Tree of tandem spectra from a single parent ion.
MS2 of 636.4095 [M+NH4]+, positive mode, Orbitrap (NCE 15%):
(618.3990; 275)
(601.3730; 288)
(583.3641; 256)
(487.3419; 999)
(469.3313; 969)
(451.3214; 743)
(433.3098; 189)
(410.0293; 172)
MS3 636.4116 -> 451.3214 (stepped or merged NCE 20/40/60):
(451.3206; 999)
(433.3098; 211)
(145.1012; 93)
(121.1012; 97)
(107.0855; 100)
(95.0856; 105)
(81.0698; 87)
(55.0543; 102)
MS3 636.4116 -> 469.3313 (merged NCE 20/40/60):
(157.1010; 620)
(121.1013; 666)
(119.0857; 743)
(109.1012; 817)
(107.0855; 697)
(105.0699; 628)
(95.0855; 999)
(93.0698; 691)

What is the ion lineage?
C35H58NO9+ -(C5H15NO6)-> C30H43O3+
C35H58NO9+ -(C5H13NO5)-> C30H45O4+
Question: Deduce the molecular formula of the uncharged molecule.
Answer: C35H54O9
Question: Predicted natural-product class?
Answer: Terpenoids / Triterpenoids
Question: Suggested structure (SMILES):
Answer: C1(OC2CCC34CC35CCC3(C)C6C(C)CC7OC6(OC7C(C)(C)O)C(O)C3(C)C5=CCC4C2(C)C)OCC(O)C(O)C1O
